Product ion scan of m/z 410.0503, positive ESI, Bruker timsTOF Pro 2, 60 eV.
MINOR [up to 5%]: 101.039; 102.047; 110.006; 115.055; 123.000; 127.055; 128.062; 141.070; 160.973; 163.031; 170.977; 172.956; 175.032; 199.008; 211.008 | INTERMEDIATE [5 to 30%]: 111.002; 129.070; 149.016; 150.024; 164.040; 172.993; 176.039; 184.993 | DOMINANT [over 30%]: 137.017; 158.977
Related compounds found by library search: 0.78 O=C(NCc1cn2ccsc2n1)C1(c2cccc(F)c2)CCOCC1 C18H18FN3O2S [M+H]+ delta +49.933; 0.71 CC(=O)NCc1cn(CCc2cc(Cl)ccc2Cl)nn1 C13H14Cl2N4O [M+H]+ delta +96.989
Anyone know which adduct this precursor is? [M+H]+
Suggest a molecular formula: C18H17Cl2N3O2S
Annotate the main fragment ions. 176.039 C11H9Cl+, 172.993 C8H7Cl2+, 137.017 C6H5N2S+
Anyone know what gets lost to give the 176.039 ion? C7H9ClN3O2S
Top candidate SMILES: O=C(NCc1cn2ccsc2n1)C1(c2ccc(Cl)cc2Cl)CCOCC1
